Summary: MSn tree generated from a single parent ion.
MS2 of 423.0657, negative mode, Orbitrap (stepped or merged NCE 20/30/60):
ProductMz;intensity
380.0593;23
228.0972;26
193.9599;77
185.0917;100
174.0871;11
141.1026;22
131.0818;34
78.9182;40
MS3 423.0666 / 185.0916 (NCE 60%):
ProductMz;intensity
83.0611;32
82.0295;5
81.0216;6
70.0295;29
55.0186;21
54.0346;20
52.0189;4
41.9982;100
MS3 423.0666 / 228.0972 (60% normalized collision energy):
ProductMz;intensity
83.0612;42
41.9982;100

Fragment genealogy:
C17H20BrN4O4-, minus C8H6BrN gives C9H14N3O4-
How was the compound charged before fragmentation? [M-H]-. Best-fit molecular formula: C17H21BrN4O4. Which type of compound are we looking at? Amino acids, peptides, and analogues. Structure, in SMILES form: NC(=O)NCCCC(NC(=O)CCn1ccc2c(Br)cccc21)C(=O)O. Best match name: EiM08-12025.
